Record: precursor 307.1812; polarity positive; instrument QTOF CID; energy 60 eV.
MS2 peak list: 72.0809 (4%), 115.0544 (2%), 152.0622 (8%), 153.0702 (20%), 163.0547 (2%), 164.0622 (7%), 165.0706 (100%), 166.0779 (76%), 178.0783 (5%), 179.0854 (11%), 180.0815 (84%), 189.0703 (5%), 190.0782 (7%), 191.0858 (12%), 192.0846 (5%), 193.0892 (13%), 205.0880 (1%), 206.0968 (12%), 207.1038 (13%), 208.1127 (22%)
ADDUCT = [M+H]+
FORMULA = C20H22N2O
GROUPS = amide; aniline nitrogen; benzene ring; pyrrolidine
SMILES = CC(Nc1ccc2c(c1)Cc1ccccc1-2)C(=O)N1CCCC1
